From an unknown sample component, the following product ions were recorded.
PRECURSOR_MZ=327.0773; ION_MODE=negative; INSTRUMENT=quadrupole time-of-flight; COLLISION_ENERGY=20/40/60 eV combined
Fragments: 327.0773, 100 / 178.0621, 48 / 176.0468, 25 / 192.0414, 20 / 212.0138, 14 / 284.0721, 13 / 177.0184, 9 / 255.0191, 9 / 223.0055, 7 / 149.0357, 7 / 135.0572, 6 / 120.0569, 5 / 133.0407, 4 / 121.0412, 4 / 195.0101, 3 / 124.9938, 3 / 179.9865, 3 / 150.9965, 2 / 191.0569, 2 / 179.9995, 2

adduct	[M-H]-
formula	C12H16N4O5S
smiles	CCC(CO)NS(=O)(=O)c1cnc2c(c1)c(=O)[nH]c(=O)n2C
